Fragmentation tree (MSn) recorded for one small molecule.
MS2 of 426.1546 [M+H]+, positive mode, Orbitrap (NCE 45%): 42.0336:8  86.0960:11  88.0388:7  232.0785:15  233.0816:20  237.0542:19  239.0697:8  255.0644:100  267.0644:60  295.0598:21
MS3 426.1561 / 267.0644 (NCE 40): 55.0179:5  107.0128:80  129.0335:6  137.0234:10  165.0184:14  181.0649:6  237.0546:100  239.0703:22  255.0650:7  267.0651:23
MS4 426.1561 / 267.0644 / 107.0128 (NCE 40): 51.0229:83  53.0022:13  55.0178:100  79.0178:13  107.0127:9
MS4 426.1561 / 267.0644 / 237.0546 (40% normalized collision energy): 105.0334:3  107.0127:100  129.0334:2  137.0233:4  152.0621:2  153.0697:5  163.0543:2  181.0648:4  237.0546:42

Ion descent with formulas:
C23H24NO7+, minus C7H13NO3 gives C16H11O4+, minus CH2O gives C15H9O3+
Q: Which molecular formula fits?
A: C23H23NO7
Q: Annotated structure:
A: CC(C)CC(NC(=O)COc1cc(O)c2c(=O)cc(-c3ccccc3)oc2c1)C(=O)O
